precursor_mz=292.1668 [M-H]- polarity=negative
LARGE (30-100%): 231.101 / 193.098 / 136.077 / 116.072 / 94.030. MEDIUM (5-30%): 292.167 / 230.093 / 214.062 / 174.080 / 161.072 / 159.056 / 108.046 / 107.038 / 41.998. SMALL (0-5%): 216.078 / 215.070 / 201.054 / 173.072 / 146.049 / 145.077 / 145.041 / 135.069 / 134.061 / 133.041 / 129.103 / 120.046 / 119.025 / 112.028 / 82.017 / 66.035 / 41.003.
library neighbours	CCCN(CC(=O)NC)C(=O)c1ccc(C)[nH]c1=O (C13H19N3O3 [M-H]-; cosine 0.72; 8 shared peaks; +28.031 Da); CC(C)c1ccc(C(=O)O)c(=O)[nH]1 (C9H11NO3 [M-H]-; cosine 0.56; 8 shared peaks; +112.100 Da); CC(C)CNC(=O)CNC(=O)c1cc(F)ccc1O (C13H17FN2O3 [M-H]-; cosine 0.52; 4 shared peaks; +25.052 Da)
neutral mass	293.1739
formula	C15H23N3O3
fragments	193.098 C10H13N2O2-, 136.077 C8H10NO-, 94.030 C5H4NO-
diagnostic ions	41.998 = cyanate
smiles	c1(C(C)C)ccc(C(=O)NC(C(=O)NC)C(C)C)c(=O)[nH]1
instrument	Orbitrap ID-X, MSn scans merged into one pseudo-MS2
collision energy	merged NCE 20/40/45/60
